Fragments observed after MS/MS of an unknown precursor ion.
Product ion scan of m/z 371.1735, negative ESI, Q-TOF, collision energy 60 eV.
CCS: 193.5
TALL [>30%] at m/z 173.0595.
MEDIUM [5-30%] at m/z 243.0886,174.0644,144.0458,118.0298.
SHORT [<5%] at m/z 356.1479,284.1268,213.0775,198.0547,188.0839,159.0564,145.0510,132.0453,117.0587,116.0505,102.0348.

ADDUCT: [M-H]-
FORMULA: C19H24N4O4
SMILES: CCOC(=O)C1CCC(NC(=O)c2cc(C3CC3)nc3c2c(=O)[nH]n3C)C1
